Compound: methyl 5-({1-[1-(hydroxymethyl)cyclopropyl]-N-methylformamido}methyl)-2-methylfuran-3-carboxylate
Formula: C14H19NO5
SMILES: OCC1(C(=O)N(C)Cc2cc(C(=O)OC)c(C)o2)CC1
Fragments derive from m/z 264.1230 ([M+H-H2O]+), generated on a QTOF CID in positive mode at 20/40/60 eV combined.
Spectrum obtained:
153.0554	999
161.0602	519
193.0857	478
232.0974	454
204.1033	361
121.0287	293
133.0264	251
182.0828	236
133.0642	215
100.0761	191
222.1133	165
108.0829	145
